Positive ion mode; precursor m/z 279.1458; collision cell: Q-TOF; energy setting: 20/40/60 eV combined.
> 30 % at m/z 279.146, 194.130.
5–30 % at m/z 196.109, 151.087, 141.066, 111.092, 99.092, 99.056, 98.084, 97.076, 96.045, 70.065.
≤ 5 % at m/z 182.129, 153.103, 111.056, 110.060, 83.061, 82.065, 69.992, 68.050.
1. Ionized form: [M+H-NH3]+
2. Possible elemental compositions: C13H21N5O3 (+2.1 ppm), C11H26N3O4P (-3.5 ppm), C8H22ClN9O (+5.0 ppm), C10H25N5O3S (-9.3 ppm); 12 CHNOPSFCl formulas within 10 ppm
3. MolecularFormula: C13H21N5O3
4. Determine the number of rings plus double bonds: 6
5. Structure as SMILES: Cc1cc(CN2CCN(CCC(=O)NC(N)=O)CC2)on1
